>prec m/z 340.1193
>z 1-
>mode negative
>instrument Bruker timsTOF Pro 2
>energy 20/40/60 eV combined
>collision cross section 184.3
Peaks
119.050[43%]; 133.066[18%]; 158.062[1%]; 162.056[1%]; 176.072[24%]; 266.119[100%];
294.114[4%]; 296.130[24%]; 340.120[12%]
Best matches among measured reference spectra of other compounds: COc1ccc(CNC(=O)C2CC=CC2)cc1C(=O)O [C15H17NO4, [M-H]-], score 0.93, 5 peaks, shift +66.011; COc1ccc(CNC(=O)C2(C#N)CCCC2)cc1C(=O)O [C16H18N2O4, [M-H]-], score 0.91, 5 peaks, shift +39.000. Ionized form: [M-H]-. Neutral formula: C19H19NO5. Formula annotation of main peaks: 296.130 C18H18NO3-; 266.119 C17H16NO2-; 176.072 C10H10NO2-; 133.066 C9H9O-; 119.050 C8H7O-. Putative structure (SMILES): COc1ccc(CNC(=O)C2CCOc3ccccc32)cc1C(=O)O.
